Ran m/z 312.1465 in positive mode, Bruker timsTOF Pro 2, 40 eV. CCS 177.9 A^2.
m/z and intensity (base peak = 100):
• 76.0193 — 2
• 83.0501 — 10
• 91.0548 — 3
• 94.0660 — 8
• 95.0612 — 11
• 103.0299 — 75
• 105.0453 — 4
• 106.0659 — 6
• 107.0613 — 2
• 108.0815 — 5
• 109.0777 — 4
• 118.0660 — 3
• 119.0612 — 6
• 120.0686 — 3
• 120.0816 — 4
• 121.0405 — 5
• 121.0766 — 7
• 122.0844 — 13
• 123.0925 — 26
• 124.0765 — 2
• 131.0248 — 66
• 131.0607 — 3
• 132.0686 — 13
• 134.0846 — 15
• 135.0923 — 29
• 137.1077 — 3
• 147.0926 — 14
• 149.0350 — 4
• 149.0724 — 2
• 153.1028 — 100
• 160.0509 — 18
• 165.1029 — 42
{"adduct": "[M+H]+", "precursor_ion": "C16H18N5O2+", "fragments": "165.1029 C9H13N2O+; 160.0509 C8H6N3O+; 153.1028 C8H13N2O+; 135.0923 C8H11N2+; 134.0846 C8H10N2+; 131.0248 C7H3N2O+; 123.0925 C7H11N2+; 103.0299 C6H3N2+", "formula": "C16H17N5O2", "rdbe": "11", "groups": "amide, nitrile, pyridine, pyrazole", "name": "5-cyano-N-{[(2R,3S)-2-(1-methyl-1H-pyrazol-5-yl)oxolan-3-yl]methyl}pyridine-2-carboxamide", "smiles": "Cn1nccc1C1OCCC1CNC(=O)c1ccc(C#N)cn1"}
